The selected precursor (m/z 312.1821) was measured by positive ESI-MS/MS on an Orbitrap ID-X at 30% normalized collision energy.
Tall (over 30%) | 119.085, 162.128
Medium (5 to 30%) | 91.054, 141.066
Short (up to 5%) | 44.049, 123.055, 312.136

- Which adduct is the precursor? [M+H]+
- Possible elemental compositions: C9H23ClFN9 (-0.2 ppm), C17H21N5O (+0.7 ppm), C14H22FN5O2 (-3.0 ppm), C12H21F4N5 (+4.9 ppm); 10 CHNOPSFCl formulas within 5 ppm
- What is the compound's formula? C17H21N5O
- Which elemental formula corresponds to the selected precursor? C17H22N5O+
- Are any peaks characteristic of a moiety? 91.054 = benzyl/tropylium
- Resolved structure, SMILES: CC(CN(C)Cc1nnc2c(=O)n(C)ccn12)c1ccccc1
